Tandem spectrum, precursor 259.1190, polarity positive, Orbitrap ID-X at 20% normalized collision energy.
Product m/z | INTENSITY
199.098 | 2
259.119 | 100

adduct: [M+H]+
formula: C13H14N4O2
groups: ester, methoxy, pyridine
smiles: COC(=O)C1CCn2c(nnc2-c2cccnc2)C1
